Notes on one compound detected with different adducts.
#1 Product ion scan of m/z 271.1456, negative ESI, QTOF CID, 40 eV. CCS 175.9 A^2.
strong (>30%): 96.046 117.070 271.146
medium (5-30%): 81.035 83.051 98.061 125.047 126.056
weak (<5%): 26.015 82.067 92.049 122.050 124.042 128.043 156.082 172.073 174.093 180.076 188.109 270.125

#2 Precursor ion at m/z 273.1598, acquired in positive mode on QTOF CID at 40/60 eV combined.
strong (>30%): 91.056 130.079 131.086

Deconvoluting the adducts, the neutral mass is 272.1529 from 271.1456 as [M-H]-, 272.1525 from 273.1598 as [M+H]+.
{"formula": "C16H20N2O2", "fragments": "from the [M+H]+ precursor, 131.086 C10H11+, 130.079 C10H10+", "smiles": "O=C1CCCC(C(=O)NCc2ccc(C3CC3)cc2)N1"}
